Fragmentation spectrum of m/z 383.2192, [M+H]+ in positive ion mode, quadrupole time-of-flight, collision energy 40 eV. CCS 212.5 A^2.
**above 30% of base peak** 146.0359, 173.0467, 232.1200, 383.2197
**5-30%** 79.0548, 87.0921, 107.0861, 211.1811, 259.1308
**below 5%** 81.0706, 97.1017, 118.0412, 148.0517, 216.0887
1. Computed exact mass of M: 382.2117
2. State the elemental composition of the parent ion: C20H27N6O2+
3. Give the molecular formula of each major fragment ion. 259.1308 C12H15N6O+, 232.1200 C11H14N5O+, 216.0887 C10H10N5O+, 211.1811 C12H23N2O+, 173.0467 C8H5N4O+, 107.0861 C8H11+, 87.0921 C4H11N2+, 79.0548 C6H7+
4. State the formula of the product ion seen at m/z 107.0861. C8H11+
5. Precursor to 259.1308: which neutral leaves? C8H12O
6. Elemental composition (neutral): C20H26N6O2
7. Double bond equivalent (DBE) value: 11
8. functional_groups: amide; pyridine; piperazine
9. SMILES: O=C(CCC1CCCC1)N1CCN(C(=O)c2ccc(-n3cncn3)nc2)CC1
